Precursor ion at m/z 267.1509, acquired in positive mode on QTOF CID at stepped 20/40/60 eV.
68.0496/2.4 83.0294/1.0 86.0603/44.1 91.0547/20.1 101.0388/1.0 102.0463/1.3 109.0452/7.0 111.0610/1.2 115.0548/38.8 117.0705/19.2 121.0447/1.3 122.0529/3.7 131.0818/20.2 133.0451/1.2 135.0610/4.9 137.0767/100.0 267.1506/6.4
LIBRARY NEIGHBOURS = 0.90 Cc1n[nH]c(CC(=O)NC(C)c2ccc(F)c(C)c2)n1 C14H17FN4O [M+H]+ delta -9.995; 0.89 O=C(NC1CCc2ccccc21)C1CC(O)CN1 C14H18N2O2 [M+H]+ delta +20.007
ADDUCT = [M+H]+
FORMULA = C14H19FN2O2
PRECURSOR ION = C14H20FN2O2+
GROUPS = amide, alcohol, secondary amine, benzene ring, pyrrolidine, aryl fluoride
SMILES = Cc1ccc(C(C)NC(=O)C2CC(O)CN2)cc1F
